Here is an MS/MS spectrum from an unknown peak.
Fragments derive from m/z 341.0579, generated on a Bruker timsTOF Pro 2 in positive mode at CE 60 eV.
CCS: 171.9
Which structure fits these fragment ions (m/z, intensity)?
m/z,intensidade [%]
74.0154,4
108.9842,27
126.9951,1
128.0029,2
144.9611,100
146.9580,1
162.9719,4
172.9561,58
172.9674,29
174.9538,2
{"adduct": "[M+H]+", "formula": "C14H14Cl2N4O2", "smiles": "COC1CC(c2ncn[nH]2)N(C(=O)c2cccc(Cl)c2Cl)C1"}
